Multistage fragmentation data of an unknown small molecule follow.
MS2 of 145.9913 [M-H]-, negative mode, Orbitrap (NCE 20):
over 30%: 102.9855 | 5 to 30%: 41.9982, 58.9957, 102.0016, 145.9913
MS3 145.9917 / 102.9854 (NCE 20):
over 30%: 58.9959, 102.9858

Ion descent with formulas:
C4H4NO3S-, minus CHNO gives C3H3O2S-
Question: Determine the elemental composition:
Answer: C4H5NO3S
Question: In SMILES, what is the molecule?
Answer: O=C1NC(C(=O)O)CS1
Question: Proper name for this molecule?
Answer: Procysteine
